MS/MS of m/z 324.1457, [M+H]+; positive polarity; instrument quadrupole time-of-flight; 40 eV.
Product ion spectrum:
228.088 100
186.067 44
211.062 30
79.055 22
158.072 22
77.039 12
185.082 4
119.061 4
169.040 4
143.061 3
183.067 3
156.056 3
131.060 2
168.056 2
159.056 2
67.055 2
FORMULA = C17H17N5O2
SMILES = O=c1[nH]c(NC2C=CC(CO)C2)nc2c1cnn2-c1ccccc1
